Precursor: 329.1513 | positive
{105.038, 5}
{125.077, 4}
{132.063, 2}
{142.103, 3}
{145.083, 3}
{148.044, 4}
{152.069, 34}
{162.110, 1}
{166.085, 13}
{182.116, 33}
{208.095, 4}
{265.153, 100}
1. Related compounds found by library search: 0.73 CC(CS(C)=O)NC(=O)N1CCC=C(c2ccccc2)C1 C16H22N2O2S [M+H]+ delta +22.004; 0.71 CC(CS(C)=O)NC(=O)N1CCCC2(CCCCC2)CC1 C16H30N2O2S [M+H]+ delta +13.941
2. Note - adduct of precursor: [M+H]+
3. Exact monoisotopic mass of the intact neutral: 328.1432
4. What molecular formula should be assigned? C13H23F3N2O2S
5. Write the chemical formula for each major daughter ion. 265.153 C12H20F3N2O+; 182.116 C8H15F3N+; 166.085 C7H11F3N+; 152.069 C6H9F3N+; 105.038 C4H9OS+
6. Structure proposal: C1(C(F)(F)F)CCN(C(=O)NC(C)CS(C)=O)CC1(C)C
7. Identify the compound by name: N-(1-methanesulfinylpropan-2-yl)-3,3-dimethyl-4-(trifluoromethyl)piperidine-1-carboxamide
8. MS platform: Bruker timsTOF Pro 2
9. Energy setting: 40 eV
10. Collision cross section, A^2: 170.4
